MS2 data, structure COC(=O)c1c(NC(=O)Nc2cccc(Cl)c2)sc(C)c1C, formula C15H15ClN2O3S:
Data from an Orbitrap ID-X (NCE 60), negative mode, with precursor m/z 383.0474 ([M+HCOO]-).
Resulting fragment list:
ABUNDANT at m/z 152.0168 [C7H6NOS-].
LESS ABUNDANT at m/z 118.0292 [C7H4NO-], 124.0220 [C6H6NS-], 126.0110 [C6H5ClN-].
LOW ABUNDANCE at m/z 125.0060 [C6H5OS-].
